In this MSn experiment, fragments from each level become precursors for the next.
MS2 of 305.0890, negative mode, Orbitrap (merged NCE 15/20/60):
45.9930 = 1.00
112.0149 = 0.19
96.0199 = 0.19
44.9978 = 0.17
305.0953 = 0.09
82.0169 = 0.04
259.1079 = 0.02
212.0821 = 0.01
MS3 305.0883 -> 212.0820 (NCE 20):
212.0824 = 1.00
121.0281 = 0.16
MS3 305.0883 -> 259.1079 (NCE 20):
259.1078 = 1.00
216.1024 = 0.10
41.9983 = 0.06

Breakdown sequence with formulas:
C13H13N4O5- -(CH3NO4)-> C12H10N3O-
Q: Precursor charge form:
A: [M+HCOO]-
Q: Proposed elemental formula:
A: C12H12N4O3
Q: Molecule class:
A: Organic 1,3-dipolar compounds > Allyl-type 1,3-dipolar organic compounds > Organic nitro compounds
Q: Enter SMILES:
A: O=C(Cn1ccnc1[N+](=O)[O-])NCc1ccccc1
Q: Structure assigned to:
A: Benznidazole
